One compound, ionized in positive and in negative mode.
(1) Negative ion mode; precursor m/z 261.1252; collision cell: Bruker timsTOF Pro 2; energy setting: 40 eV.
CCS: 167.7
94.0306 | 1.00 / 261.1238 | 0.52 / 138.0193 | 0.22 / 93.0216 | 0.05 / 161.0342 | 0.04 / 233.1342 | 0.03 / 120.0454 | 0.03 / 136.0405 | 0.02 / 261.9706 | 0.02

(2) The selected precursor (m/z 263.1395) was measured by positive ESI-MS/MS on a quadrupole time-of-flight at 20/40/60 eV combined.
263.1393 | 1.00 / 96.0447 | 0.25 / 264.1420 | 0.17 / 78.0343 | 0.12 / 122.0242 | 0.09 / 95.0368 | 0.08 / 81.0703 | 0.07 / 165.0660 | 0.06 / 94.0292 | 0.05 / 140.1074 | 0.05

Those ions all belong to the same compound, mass 262.1325 from 261.1252 as [M-H]-; 262.1322 from 263.1395 as [M+H]+.
Molecular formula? C14H18N2O3
Determine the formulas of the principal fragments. from the [M-H]- precursor, 161.0342 C8H5N2O2-, 94.0306 C5H4NO-, 93.0216 C5H3NO-
Structure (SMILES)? O=C(c1cc[nH]c(=O)c1)N1CCOC2CCCCC21
